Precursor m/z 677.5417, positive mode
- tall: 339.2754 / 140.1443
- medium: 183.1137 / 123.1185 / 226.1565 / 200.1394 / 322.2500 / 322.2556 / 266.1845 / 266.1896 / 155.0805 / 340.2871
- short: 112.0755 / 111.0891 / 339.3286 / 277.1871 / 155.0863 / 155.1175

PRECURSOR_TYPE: [2M+H]+. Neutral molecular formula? C18H34N4O2. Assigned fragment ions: 339.2754 C18H35N4O2+; 226.1565 C11H20N3O2+; 183.1137 C9H15N2O2+; 140.1443 C9H18N+; 123.1185 C9H15+. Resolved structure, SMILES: C1(C(=O)NC2CC(C)(C)NC(C)(C)C2)CCN(C(=O)N(C)C)CC1. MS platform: Bruker timsTOF Pro 2. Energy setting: 60 eV. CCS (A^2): 263.7.
